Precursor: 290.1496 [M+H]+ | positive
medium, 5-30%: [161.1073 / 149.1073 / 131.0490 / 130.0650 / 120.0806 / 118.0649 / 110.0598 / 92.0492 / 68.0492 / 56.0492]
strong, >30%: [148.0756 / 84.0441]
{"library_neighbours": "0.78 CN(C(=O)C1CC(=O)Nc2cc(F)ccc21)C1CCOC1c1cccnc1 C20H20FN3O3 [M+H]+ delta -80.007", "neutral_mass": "289.1426", "candidate_formulas": "C15H19N3O3 (-1.1 ppm), C10H20ClN7O (+1.9 ppm), C7H21ClFN7O2 (-2.1 ppm); 12 CHNOPSFCl formulas within 5 ppm", "formula": "C15H19N3O3", "fragments": "161.1073 C10H13N2+, 148.0756 C9H10NO+, 131.0490 C9H7O+, 130.0650 C9H8N+, 120.0806 C8H10N+, 92.0492 C6H6N+, 84.0441 C4H6NO+, 56.0492 C3H6N+", "smiles": "CN(C(=O)C1CCC(=O)N1)C1CCOC1c1cccnc1", "instrument": "Orbitrap ID-X", "collision_energy": "NCE 60"}
